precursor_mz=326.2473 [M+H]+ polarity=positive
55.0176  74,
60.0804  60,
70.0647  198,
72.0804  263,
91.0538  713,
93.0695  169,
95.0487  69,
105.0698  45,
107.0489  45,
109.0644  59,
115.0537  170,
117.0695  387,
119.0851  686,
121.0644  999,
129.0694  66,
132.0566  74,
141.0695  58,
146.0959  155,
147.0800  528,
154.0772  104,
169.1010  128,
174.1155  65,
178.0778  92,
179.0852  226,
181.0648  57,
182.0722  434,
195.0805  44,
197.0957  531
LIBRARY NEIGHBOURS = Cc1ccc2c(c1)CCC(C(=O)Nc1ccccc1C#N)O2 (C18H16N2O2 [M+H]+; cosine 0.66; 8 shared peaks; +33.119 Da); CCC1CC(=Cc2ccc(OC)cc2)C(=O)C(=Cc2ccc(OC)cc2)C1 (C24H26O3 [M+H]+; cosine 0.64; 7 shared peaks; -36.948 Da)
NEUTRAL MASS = 325.2406
FORMULA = C22H31NO
PRECURSOR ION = C22H32NO+
FRAGMENTS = 121.0644 C8H9O+, 119.0851 C9H11+, 91.0538 C7H7+
CLASS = Diphenylmethanes
GROUPS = phenol, tertiary amine, benzene ring
NAME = tolterodine
SMILES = Cc1ccc(O)c(C(CCN(C(C)C)C(C)C)c2ccccc2)c1
INSTRUMENT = Orbitrap ID-X
COLLISION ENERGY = 60% (normalized)
